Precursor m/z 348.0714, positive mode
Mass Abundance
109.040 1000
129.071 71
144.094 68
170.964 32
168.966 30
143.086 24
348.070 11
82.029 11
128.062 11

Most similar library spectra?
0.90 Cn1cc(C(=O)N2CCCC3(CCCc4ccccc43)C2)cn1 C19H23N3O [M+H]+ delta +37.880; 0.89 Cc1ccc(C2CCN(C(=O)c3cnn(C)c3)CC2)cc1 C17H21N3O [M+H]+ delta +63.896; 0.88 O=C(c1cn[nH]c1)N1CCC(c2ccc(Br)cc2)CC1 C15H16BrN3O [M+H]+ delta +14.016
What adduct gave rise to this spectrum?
[M+H]+
Molecular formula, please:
C16H18BrN3O
Product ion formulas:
168.966 C7H6Br+; 144.094 C11H12+; 129.071 C10H9+; 109.040 C5H5N2O+
What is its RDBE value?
9
Proposed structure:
Cn1cc(C(=O)N2CCC(c3ccccc3Br)CC2)cn1
Exam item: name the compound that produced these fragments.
4-(2-bromophenyl)-1-(1-methyl-1H-pyrazole-4-carbonyl)piperidine
Instrument:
Bruker timsTOF Pro 2
Which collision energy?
40 eV
CCS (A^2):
175.8
